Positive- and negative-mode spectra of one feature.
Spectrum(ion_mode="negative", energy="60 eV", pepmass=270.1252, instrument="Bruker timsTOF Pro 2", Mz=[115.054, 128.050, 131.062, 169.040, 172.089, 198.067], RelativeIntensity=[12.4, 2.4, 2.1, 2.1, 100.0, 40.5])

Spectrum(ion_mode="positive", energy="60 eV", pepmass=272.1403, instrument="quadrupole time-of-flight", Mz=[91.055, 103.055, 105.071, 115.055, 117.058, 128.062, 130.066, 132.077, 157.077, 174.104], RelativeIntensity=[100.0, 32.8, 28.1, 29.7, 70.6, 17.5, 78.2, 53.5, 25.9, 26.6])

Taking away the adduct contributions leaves 271.1325 from 270.1252 as [M-H]-; 271.1330 from 272.1403 as [M+H]+.
Q: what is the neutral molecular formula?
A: C15H17N3O2
Q: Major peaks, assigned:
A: from the [M-H]- precursor, 198.067 C11H8N3O-; 172.089 C10H10N3-
Q: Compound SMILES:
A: Cc1ccccc1-c1cc(NC(=O)C2CCCO2)[nH]n1
